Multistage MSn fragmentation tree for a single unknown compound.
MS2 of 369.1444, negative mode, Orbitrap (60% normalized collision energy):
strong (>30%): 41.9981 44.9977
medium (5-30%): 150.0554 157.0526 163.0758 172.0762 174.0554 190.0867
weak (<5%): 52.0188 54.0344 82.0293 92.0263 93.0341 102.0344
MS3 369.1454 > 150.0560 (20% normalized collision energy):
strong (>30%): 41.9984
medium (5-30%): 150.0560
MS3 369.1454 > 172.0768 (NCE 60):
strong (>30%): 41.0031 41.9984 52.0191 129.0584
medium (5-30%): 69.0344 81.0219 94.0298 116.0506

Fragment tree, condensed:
C20H21N2O5- -(C12H13NO3)-> C8H8NO2-
C20H21N2O5- -(C9H11NO4)-> C11H10NO-
adduct: [M+HCOO]-
formula: C19H20N2O3
smiles: COc1cccc(C(=O)NC2CCC(=O)NC2c2ccccc2)c1
